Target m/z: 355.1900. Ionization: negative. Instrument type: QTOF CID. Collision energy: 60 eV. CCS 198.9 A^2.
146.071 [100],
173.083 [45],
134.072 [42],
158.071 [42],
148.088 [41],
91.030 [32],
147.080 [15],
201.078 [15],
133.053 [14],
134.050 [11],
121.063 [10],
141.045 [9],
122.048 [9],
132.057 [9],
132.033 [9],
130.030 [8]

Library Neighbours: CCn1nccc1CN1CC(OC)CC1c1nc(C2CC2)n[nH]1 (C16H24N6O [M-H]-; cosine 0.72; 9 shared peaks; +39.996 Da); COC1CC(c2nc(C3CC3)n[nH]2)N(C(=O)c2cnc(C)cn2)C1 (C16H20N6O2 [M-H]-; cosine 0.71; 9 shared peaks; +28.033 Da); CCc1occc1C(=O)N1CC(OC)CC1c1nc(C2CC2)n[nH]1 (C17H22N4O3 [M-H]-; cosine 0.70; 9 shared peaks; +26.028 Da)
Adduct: [M-H]-
Formula: C18H24N6O2
Fragments: 173.083 C9H9N4-, 146.071 C8H8N3-, 134.072 C7H8N3-
Smiles: CCc1nnc(C)cc1C(=O)N1CC(OC)CC1c1nc(C2CC2)n[nH]1
